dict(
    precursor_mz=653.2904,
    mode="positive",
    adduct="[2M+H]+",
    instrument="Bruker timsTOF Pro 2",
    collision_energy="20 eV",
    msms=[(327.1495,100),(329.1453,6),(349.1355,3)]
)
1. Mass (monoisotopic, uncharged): 326.1413
2. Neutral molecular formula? C14H22N4O3S
3. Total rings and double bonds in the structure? 6
